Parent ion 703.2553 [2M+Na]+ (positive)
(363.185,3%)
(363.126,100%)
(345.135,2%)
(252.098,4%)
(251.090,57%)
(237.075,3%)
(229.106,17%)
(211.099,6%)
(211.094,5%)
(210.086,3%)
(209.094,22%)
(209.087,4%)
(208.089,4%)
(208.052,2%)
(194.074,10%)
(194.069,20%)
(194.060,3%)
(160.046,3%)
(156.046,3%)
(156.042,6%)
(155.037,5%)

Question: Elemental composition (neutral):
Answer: C18H17FN4O2
Question: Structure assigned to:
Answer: N-[2-(4-ethyl-4H-1,2,4-triazol-3-yl)phenyl]-2-(2-fluorophenoxy)acetamide
Question: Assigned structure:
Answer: CCn1cnnc1-c1ccccc1NC(=O)COc1ccccc1F
Question: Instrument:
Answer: Bruker timsTOF Pro 2
Question: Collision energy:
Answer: 60 eV
Question: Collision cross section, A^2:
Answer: 254.1
